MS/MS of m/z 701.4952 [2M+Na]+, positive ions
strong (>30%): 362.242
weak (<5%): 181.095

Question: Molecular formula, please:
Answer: C18H33N3O3
Question: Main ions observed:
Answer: 362.242 C18H33N3NaO3+
Question: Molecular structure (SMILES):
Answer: CCC1(CC)CCC(NC(=O)N2CCN(C(=O)COC)CC2)CC1
Question: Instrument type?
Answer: Bruker timsTOF Pro 2
Question: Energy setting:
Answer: 20/40/60 eV combined
Question: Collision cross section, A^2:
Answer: 269.7
